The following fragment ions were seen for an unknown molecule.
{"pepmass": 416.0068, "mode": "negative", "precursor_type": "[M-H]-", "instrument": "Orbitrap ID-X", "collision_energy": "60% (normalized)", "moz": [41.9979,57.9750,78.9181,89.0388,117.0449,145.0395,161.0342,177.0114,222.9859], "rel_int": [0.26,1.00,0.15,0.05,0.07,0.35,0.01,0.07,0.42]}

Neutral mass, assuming [M-H]-: 416.0068 + 1.0073 = 417.0141 Da.
Elemental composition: C18H16BrN3O2S, -1.4 ppm, RDBE 12.
My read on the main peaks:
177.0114 C8H5N2OS-, loss of C10H10BrNO
78.9181 Br-, loss of C18H15N3O2S; bromide
41.9979 CNO-, loss of C17H15BrN2OS; cyanate
Structural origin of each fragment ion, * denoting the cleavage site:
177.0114 *n1nc(-c2ccccc2)oc1=S
Result: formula C18H16BrN3O2S, SMILES Cc1cc(Br)cc(C)c1NC(=O)Cn1nc(-c2ccccc2)oc1=S
